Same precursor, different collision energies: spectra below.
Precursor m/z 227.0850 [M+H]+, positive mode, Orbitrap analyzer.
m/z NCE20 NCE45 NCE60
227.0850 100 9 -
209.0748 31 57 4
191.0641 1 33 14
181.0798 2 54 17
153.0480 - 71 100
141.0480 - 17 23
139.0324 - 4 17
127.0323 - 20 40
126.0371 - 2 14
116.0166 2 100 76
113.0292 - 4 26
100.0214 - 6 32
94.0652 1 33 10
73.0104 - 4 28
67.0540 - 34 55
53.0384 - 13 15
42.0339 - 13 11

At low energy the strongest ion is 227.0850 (C10H15N2O2S+), but at high energy 153.0480 (C7H9N2S+) outgrows it.
Fragments	209.0748 C10H13N2OS+, 191.0641 C10H11N2S+, 181.0798 C9H13N2S+, 153.0480 C7H9N2S+, 141.0480 C6H9N2S+, 139.0324 C6H7N2S+, 127.0323 C5H7N2S+, 126.0371 C6H8NS+
Formula	C10H14N2O2S
Smiles	Cc1csc(N2CCCC(C(=O)O)C2)n1
